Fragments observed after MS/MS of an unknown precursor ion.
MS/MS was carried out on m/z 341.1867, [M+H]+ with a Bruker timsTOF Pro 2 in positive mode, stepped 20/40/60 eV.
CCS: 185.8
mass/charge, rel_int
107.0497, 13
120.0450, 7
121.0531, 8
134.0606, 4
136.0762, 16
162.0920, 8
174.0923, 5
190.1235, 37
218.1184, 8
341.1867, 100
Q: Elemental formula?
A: C20H24N2O3
Q: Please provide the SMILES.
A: COc1ccccc1N1CCC(NC(=O)Cc2ccc(O)cc2)CC1
